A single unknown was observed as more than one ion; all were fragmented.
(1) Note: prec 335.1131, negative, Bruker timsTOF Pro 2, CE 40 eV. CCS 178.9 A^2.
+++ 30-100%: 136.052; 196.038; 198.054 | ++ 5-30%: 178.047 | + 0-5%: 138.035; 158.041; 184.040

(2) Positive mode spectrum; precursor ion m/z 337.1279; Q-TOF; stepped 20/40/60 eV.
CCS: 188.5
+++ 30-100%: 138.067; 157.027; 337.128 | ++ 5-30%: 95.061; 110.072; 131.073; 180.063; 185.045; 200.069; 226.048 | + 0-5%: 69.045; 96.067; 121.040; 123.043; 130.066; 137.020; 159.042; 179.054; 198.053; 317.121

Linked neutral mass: 336.1204 from 335.1131 as [M-H]-, 336.1206 from 337.1279 as [M+H]+
{"formula": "C16H15F3N4O", "fragments": "from the [M-H]- precursor, 198.054 C10H7F3N-, 196.038 C10H5F3N-, 178.047 C10H6F2N-, 136.052 C6H6N3O-", "smiles": "Cn1c(C(=O)Nc2c(C)n[nH]c2C)cc2cc(C(F)(F)F)ccc21"}
